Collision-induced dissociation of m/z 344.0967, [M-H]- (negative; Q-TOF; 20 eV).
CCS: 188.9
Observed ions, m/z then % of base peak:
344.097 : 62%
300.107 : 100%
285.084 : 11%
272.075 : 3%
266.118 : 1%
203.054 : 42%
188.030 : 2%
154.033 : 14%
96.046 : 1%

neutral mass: 345.1035
precursor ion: C18H18NO4S-
fragments: 300.107 C17H18NO2S-, 285.084 C16H15NO2S-, 272.075 C15H14NO2S-, 203.054 C12H11OS-, 154.033 C7H8NOS-
neutral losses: CO2 (carbon dioxide) to 300.107
formula: C18H19NO4S
rdbe: 10
groups: carboxylic acid, amide, methoxy, benzene ring, pyrrolidine, thiophene
smiles: COc1ccc(-c2cc(C(=O)N3CCCC3C(=O)O)sc2C)cc1
